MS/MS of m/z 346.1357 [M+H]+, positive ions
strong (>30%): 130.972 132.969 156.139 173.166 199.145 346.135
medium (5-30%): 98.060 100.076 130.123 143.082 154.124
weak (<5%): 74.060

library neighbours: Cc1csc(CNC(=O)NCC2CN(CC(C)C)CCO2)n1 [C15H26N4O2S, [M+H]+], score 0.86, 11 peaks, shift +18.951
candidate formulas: C15H24ClN3O2S (+1.9 ppm), C11H22F2N3O5P (+5.5 ppm), C12H24FNO7S (+7.7 ppm); 67 CHNOPSFCl formulas within 10 ppm
formula: C15H24ClN3O2S
diagnostic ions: 100.076 = methylene-morpholinium
smiles: C(NC(=O)NCc1ccc(Cl)s1)C1CN(CC(C)C)CCO1
instrument: Bruker timsTOF Pro 2
collision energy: stepped 20/40/60 eV
ccs: 176.1
